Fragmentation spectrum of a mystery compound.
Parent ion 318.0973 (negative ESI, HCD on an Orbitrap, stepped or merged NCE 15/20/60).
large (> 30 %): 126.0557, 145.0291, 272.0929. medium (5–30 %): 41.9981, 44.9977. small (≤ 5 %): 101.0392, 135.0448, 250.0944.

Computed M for [M+HCOO]-: 318.0973 - 44.9982 = 273.0991
Only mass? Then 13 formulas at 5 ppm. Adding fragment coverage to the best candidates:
C13H17F2NOS -2.9 ppm, 99%
C15H15NO4 -3.7 ppm, 99%
C7H17ClFN5O3 -4.8 ppm, 80%
Parsimony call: C15H15NO4 (-3.7 ppm, RDBE 9) beats C13H17F2NOS, which covers the fragments equally but needs more heteroatom kinds.
What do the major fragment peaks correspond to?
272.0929 C15H14NO4-, loss of formic acid from the adduct (CH2O2)
145.0291 C9H5O2-, loss of C7H11NO4
126.0557 C6H8NO2-, loss of C10H8O4
101.0392 C8H5-, loss of C8H11NO6
41.9981 CNO-, loss of C15H16O5; cyanate
Substructures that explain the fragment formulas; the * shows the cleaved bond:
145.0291 *c1cc(=O)c2ccccc2o1
126.0557 *C(=O)NCC1(O)CCC1
What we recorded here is N-[(1-hydroxycyclobutyl)methyl]-4-oxo-4H-chromene-2-carboxamide, with formula C15H15NO4 and SMILES O=C(NCC1(O)CCC1)c1cc(=O)c2ccccc2o1.
